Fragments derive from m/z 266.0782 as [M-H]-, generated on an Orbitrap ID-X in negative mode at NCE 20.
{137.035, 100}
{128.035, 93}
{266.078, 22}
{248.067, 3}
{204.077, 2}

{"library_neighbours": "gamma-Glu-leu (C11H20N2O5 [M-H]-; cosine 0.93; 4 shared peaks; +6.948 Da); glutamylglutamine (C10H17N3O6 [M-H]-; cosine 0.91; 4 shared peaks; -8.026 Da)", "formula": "C11H13N3O5", "precursor_ion": "C11H12N3O5-", "fragments": "137.035 C6H5N2O2-, 128.035 C5H6NO3-", "class": "Amino acids, peptides, and analogues", "smiles": "NC(CCC(=O)Nc1ccc([N+](=O)[O-])cc1)C(=O)O"}
